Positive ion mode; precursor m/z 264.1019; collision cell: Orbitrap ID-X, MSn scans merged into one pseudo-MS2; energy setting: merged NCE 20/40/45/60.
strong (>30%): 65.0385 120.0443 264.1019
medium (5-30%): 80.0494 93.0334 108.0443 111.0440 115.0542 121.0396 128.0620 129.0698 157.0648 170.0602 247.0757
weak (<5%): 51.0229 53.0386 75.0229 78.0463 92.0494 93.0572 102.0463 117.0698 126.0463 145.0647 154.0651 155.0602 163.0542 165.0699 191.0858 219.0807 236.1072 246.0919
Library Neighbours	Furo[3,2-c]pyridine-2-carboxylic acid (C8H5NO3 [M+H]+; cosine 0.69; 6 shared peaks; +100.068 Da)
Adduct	[M+H]+
Formula	C17H13NO2
Fragments	120.0443 C7H6NO+; 93.0334 C6H5O+; 65.0385 C5H5+
Groups	phenol, benzene ring
Name	HAMNO
Smiles	Oc1ccccc1N=Cc1c(O)ccc2ccccc12
